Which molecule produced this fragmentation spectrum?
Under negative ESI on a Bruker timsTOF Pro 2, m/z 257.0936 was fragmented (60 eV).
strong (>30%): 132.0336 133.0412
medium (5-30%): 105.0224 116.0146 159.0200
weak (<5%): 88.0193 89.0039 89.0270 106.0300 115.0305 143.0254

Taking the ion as [M-H]-, the neutral mass is 257.0936 + 1.0073 = 258.1009 Da.
Mass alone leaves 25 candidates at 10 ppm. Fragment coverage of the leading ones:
C14H14N2O3 +1.7 ppm, 100%
C8H15N6O2P +5.7 ppm, 99%
C7H11FN8O2 +7.7 ppm, 100%
Tied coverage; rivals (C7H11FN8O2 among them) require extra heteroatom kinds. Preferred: C14H14N2O3, +1.7 ppm, RDBE 9.
How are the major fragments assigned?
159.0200 C8H3N2O2-, loss of C6H10O
133.0412 C7H5N2O-, loss of C7H8O2
132.0336 C7H4N2O-, loss of C7H9O2
116.0146 C7H2NO-, loss of C7H11NO2
105.0224 C6H3NO-, loss of C8H10NO2
Which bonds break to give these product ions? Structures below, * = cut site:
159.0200 *C(=O)Nc1cc(C#N)ccc1O
133.0412 *Nc1cc(C#N)ccc1O
132.0336 *Nc1cc(C#N)ccc1O
116.0146 *c1cc(C#N)ccc1O
Assigned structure N#Cc1ccc(O)c(NC(=O)C2CC3CCC2O3)c1; molecular formula C14H14N2O3.
